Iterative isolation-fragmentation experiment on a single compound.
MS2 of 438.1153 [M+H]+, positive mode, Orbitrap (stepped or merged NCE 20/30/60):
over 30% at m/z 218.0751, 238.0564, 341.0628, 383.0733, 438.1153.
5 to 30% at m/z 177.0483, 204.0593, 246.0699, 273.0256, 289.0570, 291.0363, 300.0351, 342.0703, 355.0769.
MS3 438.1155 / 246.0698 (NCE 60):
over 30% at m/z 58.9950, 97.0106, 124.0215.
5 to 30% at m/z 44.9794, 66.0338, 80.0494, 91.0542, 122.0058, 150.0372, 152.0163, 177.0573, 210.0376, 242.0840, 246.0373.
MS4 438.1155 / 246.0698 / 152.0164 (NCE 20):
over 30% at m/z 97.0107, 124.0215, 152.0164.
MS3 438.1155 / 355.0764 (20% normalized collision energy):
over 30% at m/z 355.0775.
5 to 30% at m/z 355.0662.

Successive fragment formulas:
C22H21ClN5OS+, minus C10H9ClN2 gives C12H12N3OS+
C22H21ClN5OS+, minus C4H5NO gives C18H16ClN4S+
Identify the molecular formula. C22H20ClN5OS. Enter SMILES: c1(Cl)ccc(C2=NC(CC(=O)NCC#C)c3nnc(C)n3-c3sc(C)c(C)c32)cc1. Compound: (+)-JQ1 PA.
